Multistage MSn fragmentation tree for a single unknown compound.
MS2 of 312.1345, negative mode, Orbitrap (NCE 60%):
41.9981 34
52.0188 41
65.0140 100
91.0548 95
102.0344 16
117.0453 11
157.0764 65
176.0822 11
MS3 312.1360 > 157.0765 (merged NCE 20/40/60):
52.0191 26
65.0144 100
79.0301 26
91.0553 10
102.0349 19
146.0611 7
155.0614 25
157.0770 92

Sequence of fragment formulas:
C17H18N3O3- -(C7H9NO3)-> C10H9N2-
Note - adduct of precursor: [M-H]-. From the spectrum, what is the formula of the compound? C17H19N3O3. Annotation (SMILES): O=C(O)C1CCCN(C(=O)c2cnn(Cc3ccccc3)c2)C1.
